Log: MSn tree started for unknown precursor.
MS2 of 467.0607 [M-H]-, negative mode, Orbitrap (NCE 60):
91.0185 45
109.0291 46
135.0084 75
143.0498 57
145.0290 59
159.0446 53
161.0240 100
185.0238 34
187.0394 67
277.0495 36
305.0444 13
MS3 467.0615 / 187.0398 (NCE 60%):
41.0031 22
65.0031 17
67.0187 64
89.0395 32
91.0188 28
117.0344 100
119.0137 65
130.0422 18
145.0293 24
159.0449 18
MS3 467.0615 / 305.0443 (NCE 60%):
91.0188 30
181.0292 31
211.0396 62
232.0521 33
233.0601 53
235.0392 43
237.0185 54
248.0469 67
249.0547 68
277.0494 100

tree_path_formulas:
C23H15O11-, minus C12H8O8 gives C11H7O3-
{"formula": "C23H16O11", "class": "Organoheterocyclic compounds > Benzopyrans > 1-benzopyrans", "smiles": "c1ccc2oc(C(=O)O)cc(=O)c2c1OCC(O)COc1cccc2oc(C(=O)O)cc(=O)c12", "name": "cromolyn"}
